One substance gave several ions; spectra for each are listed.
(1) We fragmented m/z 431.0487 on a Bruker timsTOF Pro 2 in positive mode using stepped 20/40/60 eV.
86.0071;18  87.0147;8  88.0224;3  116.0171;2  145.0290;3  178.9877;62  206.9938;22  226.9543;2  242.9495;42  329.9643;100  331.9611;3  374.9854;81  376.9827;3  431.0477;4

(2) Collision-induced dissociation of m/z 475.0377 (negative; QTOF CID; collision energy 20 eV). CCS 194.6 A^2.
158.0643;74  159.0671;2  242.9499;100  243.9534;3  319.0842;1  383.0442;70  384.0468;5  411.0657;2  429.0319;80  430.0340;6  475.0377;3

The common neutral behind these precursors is 430.0414 from 431.0487 as [M+H]+, 430.0395 from 475.0377 as [M+HCOO]-.
- Elemental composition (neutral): C15H18ClF3N2O3S2
- Fragment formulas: from the [M+H]+ precursor, 374.9854 C11H11ClF3N2O3S2+, 329.9643 C10H8ClF3NO2S2+, 88.0224 C3H6NS+
- Structure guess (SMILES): CC(C)(C)NC(=O)C1CSCN1S(=O)(=O)c1ccc(Cl)c(C(F)(F)F)c1
